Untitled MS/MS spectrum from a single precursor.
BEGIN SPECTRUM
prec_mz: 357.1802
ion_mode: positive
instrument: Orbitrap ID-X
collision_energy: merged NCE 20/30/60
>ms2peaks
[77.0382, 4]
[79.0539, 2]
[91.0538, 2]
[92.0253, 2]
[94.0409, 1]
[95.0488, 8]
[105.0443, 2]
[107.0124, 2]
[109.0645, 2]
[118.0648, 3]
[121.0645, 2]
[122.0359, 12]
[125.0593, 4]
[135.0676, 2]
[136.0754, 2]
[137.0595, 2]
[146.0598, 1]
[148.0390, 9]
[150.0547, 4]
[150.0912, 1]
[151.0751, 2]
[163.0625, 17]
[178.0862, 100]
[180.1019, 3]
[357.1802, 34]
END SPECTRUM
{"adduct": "[M+H]+", "formula": "C20H24N2O4", "smiles": "COc1ccc(C(C)=NN=C(C)c2ccc(OC)cc2OC)c(OC)c1"}
